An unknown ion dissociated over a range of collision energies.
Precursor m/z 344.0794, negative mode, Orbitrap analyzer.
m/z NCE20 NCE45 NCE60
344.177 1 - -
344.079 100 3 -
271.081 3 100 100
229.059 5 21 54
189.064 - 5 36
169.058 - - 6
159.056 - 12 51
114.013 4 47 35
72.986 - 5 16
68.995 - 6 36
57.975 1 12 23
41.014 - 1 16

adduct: [M-H]-
fragments: 189.064 C8H8F3N2-, 159.056 C9H7N2O-, 114.013 C3H4N3S-, 68.995 CF3-
formula: C13H14F3N5OS
name: N-(5-methyl-1,3,4-thiadiazol-2-yl)-2-[3-(trifluoromethyl)-4,5,6,7-tetrahydro-1H-indazol-1-yl]acetamide
smiles: Cc1nnc(NC(=O)Cn2nc(C(F)(F)F)c3c2CCCC3)s1
